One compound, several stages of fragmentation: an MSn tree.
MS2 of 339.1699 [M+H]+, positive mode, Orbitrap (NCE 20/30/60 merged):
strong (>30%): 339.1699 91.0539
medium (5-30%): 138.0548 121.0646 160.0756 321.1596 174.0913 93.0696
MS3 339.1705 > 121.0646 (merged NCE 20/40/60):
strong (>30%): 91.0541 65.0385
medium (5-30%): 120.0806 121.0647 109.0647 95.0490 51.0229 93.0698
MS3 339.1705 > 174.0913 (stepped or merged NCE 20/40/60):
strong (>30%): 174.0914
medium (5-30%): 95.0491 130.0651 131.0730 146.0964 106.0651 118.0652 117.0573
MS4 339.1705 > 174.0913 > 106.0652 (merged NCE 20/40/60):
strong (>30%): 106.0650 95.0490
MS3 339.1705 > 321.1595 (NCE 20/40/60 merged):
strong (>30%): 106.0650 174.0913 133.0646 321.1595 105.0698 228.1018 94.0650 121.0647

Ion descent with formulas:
C20H23N2O3+ -(C12H14N2O2)-> C8H9O+
C20H23N2O3+ -(C9H11NO2)-> C11H12NO+ -(C4H4O)-> C7H8N+
C20H23N2O3+ -(H2O)-> C20H21N2O2+
{"formula": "C20H22N2O3", "smiles": "Cc1ccccc1OCC(=O)NCC1CC(=O)N(c2ccccc2)C1"}
